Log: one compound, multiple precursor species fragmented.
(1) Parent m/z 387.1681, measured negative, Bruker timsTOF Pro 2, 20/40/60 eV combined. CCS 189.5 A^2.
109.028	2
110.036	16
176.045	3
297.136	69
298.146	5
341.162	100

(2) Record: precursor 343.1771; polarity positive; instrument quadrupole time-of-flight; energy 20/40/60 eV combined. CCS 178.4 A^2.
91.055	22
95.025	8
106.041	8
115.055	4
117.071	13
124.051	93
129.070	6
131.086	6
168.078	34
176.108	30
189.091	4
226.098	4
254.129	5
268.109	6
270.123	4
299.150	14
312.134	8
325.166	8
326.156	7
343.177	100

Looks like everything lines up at 342.1699 from 387.1681 as [M+HCOO]-, 342.1698 from 343.1771 as [M+H]+ neutral.
Provide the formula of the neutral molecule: C18H22N4O3
Identify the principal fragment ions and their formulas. from the [M+HCOO]- precursor, 341.162 C18H21N4O3-; 297.136 C16H17N4O2-; 110.036 C4H4N3O-
Propose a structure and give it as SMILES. CN1C(=O)CC(CNc2cncc(OCCO)n2)C1c1ccccc1
Proper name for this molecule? (4S,5R)-4-({[6-(2-hydroxyethoxy)pyrazin-2-yl]amino}methyl)-1-methyl-5-phenylpyrrolidin-2-one
